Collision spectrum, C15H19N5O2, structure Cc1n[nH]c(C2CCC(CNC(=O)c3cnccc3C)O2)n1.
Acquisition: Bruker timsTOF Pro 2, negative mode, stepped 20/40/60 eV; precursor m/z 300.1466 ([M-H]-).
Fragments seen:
Product m/z: 84.008, 92.049, 108.055, 110.035, 121.064, 122.072, 135.056, 177.067, 187.087, 282.135, 300.146
Int.: 2, 3, 5, 3, 4, 92, 5, 38, 4, 19, 100
CCS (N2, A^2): 180.9
